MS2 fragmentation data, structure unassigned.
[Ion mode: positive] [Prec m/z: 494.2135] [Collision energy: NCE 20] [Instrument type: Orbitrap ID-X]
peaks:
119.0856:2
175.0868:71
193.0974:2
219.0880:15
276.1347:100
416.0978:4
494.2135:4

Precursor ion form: [M+H]+
Which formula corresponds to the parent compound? C24H27N7O5
Give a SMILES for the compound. COCCNc1cc(NC(=O)N2CCCc3cc(CN4CCOCC4=O)c(C=O)nc32)ncc1C#N
Compound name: FGFR4-IN-1
